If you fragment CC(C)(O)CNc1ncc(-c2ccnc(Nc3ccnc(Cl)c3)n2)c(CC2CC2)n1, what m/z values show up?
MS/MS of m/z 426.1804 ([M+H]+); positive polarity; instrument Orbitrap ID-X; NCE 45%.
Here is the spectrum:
m/e;int;Annotation
55.0541;61;C4H7+
129.0214;9;C5H6ClN2+
159.0918;12;
180.0327;8;
184.0873;16;C11H10N3+
199.0982;7;
201.1139;9;
238.1346;8;
255.1612;29;
312.1023;14;
324.0773;12;C15H11ClN7+
338.0930;8;C16H13ClN7+
352.1085;11;C17H15ClN7+
354.1242;14;C17H17ClN7+
366.1244;12;C18H17ClN7+
408.1716;100;C21H23ClN7+
